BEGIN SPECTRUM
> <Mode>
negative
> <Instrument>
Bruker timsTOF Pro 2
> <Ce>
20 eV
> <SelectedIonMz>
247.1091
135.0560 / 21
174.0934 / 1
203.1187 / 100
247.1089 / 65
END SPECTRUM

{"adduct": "[M-H]-", "formula": "C13H16N2O3", "precursor_ion": "C13H15N2O3-", "fragments": "203.1187 C12H15N2O-; 135.0560 C7H7N2O-", "smiles": "Cc1cccc(C(=O)N2CCC(C)(C(=O)O)C2)n1"}
